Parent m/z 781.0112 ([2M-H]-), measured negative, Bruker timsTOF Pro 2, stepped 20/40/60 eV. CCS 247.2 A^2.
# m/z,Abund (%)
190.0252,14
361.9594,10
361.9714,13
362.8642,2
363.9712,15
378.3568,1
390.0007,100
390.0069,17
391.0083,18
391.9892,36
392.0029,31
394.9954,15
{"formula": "C15H10Cl2F3N3O2", "smiles": "O=C(NC1CCOc2c1ccc(Cl)c2Cl)c1cnc(C(F)(F)F)nc1", "name": "N-(7,8-dichloro-3,4-dihydro-2H-1-benzopyran-4-yl)-2-(trifluoromethyl)pyrimidine-5-carboxamide"}
